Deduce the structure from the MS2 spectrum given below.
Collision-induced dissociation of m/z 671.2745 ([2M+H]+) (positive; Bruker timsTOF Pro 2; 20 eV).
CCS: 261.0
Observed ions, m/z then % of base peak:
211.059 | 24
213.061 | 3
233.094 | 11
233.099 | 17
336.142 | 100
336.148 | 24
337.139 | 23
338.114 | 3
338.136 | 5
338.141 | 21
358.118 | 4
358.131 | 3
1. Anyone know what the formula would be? C13H25N3O3S2
2. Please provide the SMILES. O=C(NCCS(=O)(=O)N1CCSCC1)NC1CCCCC1
3. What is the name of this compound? 1-cyclohexyl-3-[2-(thiomorpholine-4-sulfonyl)ethyl]urea
